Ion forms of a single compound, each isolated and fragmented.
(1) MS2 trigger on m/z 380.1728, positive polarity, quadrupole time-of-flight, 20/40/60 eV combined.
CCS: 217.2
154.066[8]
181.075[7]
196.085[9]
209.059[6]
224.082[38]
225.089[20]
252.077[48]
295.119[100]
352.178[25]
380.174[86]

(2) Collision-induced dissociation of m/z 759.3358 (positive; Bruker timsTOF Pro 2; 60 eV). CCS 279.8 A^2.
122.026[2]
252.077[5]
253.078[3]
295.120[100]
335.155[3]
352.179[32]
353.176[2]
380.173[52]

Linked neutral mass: 379.1655 from 380.1728 as [M+H]+; 379.1643 from 759.3358 as [2M+H]+
formula	C20H21N5O3
fragments	from the [2M+H]+ precursor, 380.173 C20H22N5O3+, 352.179 C19H22N5O2+, 295.120 C16H15N4O2+, 252.077 C14H10N3O2+
smiles	c1(C(=O)N2CCNC(=O)C2CC)cccc(-c2cnc3[nH]c(=O)n(C)c3c2)c1
